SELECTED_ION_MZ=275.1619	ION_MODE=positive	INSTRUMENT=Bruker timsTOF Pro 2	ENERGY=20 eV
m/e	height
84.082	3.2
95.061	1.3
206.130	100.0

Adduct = [M+H]+
Neutral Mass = 274.1542
Candidate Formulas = C15H21F3O (+0.6 ppm), C13H18N6O (+1.5 ppm), C12H22F4O2 (-3.5 ppm), C8H18F4N6 (+6.3 ppm), C12H22N2O5 (+6.4 ppm); 14 CHNOPSFCl formulas within 10 ppm
Formula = C13H18N6O
Smiles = n1(CC2CCCN2C(=O)Cc2cnn(C)c2)ccnn1
